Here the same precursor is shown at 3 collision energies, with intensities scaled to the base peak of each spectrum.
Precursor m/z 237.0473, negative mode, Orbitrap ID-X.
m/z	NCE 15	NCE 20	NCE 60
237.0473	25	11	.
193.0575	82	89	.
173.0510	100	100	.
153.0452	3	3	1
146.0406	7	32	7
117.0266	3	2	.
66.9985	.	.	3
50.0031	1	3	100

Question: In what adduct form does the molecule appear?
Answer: [M-H]-
Question: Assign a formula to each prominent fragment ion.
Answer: 193.0575 C10H7F2N2-; 173.0510 C10H6FN2-
Question: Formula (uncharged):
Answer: C11H8F2N2O2
Question: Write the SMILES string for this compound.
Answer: O=C(O)c1cnn(-c2ccccc2)c1C(F)F
